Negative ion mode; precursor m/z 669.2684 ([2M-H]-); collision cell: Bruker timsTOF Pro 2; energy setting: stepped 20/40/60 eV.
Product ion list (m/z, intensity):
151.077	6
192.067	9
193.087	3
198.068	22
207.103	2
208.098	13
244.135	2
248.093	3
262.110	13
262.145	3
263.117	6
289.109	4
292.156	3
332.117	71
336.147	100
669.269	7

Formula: C18H17N5O2
Structure, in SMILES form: COC1Cc2ccccc2N(C(=O)c2cncc(-n3ccnn3)c2)C1
